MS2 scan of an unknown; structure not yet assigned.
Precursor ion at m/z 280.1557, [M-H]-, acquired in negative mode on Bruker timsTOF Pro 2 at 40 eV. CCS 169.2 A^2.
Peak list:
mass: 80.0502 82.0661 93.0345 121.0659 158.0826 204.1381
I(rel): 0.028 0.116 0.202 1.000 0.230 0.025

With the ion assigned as [M-H]-, the free molecule has mass 280.1557 + 1.0073 = 281.1630.
My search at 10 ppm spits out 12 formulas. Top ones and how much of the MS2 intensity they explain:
C15H23NO4 +1.0 ppm, 100%
C16H19N5 -3.8 ppm, 86%
C13H20FN5O -7.9 ppm, 86%
C15H23NO4 accounts for m/z 158.0826 as C7H12NO3-, something the runner-up C16H19N5 cannot do.
Consensus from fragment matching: C15H23NO4 (+1.0 ppm error, RDBE 5).
Fragment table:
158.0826 C7H12NO3-, loss of C8H10O
121.0659 C8H9O-, loss of C7H13NO3
93.0345 C6H5O-, loss of C9H17NO3
82.0661 C5H8N-, loss of C10H14O4
Structural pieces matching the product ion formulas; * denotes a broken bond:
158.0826 *N1CCCC1(COC)C(=O)O
121.0659 *C(=O)C=C1CCCCC1
In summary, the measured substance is COCC1(C(=O)O)CCCN1C(=O)C=C1CCCCC1, of composition C15H23NO4.
